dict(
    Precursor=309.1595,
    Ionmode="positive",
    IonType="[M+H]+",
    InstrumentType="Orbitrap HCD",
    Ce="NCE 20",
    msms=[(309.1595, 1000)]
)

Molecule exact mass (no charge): 308.1525
Write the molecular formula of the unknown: C19H20N2O2
What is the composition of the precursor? C19H21N2O2+
